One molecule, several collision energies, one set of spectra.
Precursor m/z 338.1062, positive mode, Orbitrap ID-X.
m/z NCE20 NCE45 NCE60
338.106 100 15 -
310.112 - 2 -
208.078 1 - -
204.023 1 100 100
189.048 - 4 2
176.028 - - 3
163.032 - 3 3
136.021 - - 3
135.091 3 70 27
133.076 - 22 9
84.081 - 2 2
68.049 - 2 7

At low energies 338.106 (C17H16N5OS+) dominates the spectrum; 204.023 (C9H6N3OS+) does so at high energies.
ADDUCT	[M+H]+
FRAGMENTS	204.023 C9H6N3OS+, 135.091 C8H11N2+, 133.076 C8H9N2+
FORMULA	C17H15N5OS
SMILES	c1cncc(-c2csc(NC(=O)c3cc(C)nc(C4CC4)n3)n2)c1
